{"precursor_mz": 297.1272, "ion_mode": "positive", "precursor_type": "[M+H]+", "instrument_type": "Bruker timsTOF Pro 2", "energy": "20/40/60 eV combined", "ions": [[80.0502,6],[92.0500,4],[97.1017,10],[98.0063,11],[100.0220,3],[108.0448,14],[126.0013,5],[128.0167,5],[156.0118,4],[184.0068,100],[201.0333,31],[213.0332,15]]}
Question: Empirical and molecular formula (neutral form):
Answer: C14H20N2O3S
Question: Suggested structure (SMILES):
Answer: CC(C)C1(CNC(=O)c2ncccc2S(C)(=O)=O)CC1
